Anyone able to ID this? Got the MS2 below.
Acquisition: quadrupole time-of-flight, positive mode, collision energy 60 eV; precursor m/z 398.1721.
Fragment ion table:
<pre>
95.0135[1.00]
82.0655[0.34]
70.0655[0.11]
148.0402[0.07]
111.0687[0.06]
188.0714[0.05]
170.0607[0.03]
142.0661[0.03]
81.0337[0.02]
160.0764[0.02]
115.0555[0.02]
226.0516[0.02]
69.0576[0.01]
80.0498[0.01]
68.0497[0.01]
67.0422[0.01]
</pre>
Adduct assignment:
[M+H]+
Elemental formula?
C21H23N3O5
Enter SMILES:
O=C(Nc1cccc(OCC(=O)N2CCCC2C(=O)NC2CC2)c1)c1ccco1
